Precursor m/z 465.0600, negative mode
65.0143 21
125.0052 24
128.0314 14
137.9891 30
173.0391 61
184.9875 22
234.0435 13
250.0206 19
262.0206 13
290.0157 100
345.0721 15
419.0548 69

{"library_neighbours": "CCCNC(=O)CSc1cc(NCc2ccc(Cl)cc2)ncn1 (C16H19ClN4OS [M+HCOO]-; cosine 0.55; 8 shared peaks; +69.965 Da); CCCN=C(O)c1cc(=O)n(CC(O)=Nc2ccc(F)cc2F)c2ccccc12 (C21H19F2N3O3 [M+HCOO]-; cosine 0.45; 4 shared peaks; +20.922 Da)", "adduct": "[M+HCOO]-", "candidate_formulas": "C9H19Cl2F4N6O2P (-0.6 ppm), C19H15ClF2N4OS (-1.2 ppm), C18H19ClF2O5S (+1.9 ppm), C21H16Cl2F2N2O (+2.4 ppm), C13H18FN6O3PS2 (+3.5 ppm); 146 CHNOPSFCl formulas within 5 ppm", "formula": "C19H15ClF2N4OS", "fragments": "419.0548 C19H14ClF2N4OS-; 290.0157 C13H9ClN3OS-; 262.0206 C12H9ClN3S-; 250.0206 C11H9ClN3S-; 128.0314 C6H4F2N-", "neutral_losses": "CH2O2 (formic acid from the adduct) to 419.0548", "smiles": "Fc1ccc(F)c(NC(=O)CSc2cc(NCc3ccc(Cl)cc3)ncn2)c1", "instrument": "Orbitrap ID-X, MSn scans merged into one pseudo-MS2", "collision_energy": "merged NCE 15/20/40/60"}
